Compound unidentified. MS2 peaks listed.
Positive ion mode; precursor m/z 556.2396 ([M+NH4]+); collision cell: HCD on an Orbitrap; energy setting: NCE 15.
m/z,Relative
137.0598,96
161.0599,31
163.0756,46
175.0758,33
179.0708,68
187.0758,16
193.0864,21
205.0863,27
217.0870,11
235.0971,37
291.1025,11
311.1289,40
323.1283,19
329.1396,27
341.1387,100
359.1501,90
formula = C26H34O12
smiles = COc1ccc(C(OC2OC(CO)C(O)C(O)C2O)C(CO)Oc2ccc(C=CCO)cc2OC)cc1O
